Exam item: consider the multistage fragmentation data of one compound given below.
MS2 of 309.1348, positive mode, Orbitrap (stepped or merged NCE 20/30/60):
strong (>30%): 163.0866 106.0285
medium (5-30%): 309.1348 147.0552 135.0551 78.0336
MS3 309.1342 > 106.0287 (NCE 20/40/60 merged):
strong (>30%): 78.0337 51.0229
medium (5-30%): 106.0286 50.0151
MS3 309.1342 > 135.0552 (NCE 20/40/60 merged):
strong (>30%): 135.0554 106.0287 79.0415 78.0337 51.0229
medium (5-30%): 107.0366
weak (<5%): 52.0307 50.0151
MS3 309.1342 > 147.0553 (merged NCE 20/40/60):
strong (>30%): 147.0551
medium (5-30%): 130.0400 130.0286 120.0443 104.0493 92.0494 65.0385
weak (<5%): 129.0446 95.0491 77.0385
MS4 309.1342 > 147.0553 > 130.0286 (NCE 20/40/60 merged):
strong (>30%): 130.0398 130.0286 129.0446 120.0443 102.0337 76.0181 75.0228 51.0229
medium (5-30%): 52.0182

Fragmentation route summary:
C17H17N4O2+ -(C11H13N3O)-> C6H4NO+
C17H17N4O2+ -(C10H10N2O)-> C7H7N2O+
C17H17N4O2+ -(C9H10N2O)-> C8H7N2O+ -(H3N)-> C8H4NO+
adduct: [M+H]+
formula: C17H16N4O2
smiles: O=C(NCCCn1cnc2ccccc2c1=O)c1ccncc1
